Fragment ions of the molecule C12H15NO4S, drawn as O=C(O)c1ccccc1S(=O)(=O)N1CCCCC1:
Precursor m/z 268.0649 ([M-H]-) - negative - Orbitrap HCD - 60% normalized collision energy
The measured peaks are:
<peaks>
Mz = 63.9619 abundance = 100
Mz = 64.9698 abundance = 43
Mz = 141.0010 abundance = 35
Mz = 148.0431 abundance = 7
Mz = 93.0341 abundance = 7
Mz = 79.9568 abundance = 5
Mz = 92.0501 abundance = 4
Mz = 156.0118 abundance = 4
</peaks>
